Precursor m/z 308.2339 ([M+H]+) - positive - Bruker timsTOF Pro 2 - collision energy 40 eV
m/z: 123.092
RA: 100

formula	C17H29N3O2
fragments	123.092 C7H11N2+
smiles	CCOC(=O)C1(C(C)C)CCN(Cc2c(C)nn(C)c2C)C1
